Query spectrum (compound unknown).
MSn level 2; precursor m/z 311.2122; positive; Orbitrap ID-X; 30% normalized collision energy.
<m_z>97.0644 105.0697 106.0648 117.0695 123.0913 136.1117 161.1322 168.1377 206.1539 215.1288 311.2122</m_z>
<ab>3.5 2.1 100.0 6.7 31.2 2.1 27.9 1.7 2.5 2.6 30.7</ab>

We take [M+H]+, so the intact neutral weighs 311.2122 - 1.0073 = 310.2049 Da.
There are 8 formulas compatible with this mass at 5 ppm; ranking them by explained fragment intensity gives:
C20H26N2O +1.3 ppm, 100%
C17H27FN2O2 -2.4 ppm, 99%
C18H31O2P -4.0 ppm, 22%
C10H24F2N8O +2.6 ppm, 20%
C19H31ClO -4.6 ppm, 19%
Checked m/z 215.1288 again - fits C14H17NO+ under C20H26N2O, nothing fits under C17H27FN2O2.
We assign C20H26N2O, which fits the MS/MS peaks best (+1.3 ppm; RDBE = 9).
Here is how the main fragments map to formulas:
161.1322 C12H17+, loss of C8H10N2O
123.0913 C7H11N2+, loss of C13H16O
117.0695 C9H9+, loss of C11H18N2O
106.0648 C7H8N+, loss of C13H19NO
Substructures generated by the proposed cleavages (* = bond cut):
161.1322 *C(C)c1ccc(CC(C)C)cc1
123.0913 *NCCc1ccccn1
106.0648 *CCc1ccccn1
Answer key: 2-[4-(2-methylpropyl)phenyl]-N-[2-(pyridin-2-yl)ethyl]propanamide (C20H26N2O); SMILES CC(C)Cc1ccc(C(C)C(=O)NCCc2ccccn2)cc1
